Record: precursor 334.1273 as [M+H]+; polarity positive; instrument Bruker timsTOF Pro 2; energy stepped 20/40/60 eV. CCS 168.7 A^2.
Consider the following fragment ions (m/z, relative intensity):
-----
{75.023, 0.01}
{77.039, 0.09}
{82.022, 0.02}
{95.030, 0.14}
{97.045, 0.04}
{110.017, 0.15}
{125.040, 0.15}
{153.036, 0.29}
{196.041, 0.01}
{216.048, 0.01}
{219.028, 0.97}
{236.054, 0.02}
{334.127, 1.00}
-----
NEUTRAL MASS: 333.1188
FRAGMENTS: 219.028 C9H6F3O3+; 77.039 C6H5+
DIAGNOSTIC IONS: 77.039 = phenyl
FORMULA: C15H18F3NO4
SMILES: COc1ccc(OC(F)(F)F)c(C(=O)NCC2CCCOC2)c1
